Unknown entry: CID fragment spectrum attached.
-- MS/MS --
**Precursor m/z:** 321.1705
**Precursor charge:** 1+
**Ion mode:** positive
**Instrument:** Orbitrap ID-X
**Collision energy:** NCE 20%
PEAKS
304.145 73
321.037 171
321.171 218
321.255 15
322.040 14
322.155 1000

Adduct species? [M+H]+. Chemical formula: C19H20N4O. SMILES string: NC(=O)c1cccc2cn(-c3ccc(C4CCCNC4)cc3)nc12. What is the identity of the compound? Niraparib.
